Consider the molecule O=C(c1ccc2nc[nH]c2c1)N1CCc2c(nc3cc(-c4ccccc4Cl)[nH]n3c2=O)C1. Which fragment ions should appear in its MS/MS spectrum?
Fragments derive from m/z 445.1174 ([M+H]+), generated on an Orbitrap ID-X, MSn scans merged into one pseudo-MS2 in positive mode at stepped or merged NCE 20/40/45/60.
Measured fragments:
Ion m/z: 445.1171 145.0505 145.0395 135.0551 117.0445 90.0337 64.0180 63.0228
RelativeIntensity: 37 42 100 11 37 73 5 22
